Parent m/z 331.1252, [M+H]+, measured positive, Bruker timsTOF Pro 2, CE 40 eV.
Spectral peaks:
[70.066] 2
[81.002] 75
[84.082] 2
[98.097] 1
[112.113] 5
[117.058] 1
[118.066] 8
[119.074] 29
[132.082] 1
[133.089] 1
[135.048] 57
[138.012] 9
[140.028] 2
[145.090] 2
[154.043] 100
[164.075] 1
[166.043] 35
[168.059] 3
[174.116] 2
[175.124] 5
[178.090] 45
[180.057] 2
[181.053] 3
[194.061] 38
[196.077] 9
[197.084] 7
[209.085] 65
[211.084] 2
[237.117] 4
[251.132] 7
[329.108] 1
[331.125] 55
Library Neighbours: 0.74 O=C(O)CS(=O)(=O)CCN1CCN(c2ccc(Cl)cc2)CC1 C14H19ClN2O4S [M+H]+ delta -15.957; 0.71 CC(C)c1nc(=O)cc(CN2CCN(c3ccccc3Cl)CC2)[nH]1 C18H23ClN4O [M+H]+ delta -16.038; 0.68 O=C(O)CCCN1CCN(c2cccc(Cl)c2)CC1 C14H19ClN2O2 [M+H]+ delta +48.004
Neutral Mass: 330.1169
Candidate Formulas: C12H18N4O7 (+1.1 ppm), C20H20ClFO (-2.3 ppm), C15H23ClN2O2S (+3.2 ppm), C12H23FO7S (+9.3 ppm); 67 CHNOPSFCl formulas within 10 ppm
Formula: C15H23ClN2O2S
Smiles: N1(c2ccc(Cl)cc2)CCN(CC(C)CS(C)(=O)=O)CC1
